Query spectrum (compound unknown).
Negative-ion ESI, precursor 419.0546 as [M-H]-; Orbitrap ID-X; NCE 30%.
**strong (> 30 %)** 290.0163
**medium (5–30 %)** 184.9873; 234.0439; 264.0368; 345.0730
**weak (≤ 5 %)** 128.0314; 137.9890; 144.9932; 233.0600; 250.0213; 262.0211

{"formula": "C19H15ClF2N4OS", "groups": "amide; aniline nitrogen; thioether; benzene ring; pyrimidine; aryl fluoride; aryl chloride", "smiles": "O=C(CSc1cc(NCc2ccc(Cl)cc2)ncn1)Nc1cc(F)ccc1F"}
